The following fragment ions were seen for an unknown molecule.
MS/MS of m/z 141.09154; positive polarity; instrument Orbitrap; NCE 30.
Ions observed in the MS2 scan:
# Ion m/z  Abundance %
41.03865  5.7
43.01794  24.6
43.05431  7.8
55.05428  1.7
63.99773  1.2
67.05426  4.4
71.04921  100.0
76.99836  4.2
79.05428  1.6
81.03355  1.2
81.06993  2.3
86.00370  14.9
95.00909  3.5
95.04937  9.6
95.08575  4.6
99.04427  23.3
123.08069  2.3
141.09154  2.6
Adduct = [M+H-H2O]+
Formula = C8H14O3
Smiles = CC(CC1CCCO1)C(=O)O
Name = 2-methyl-3-(oxolan-2-yl)propanoic Acid
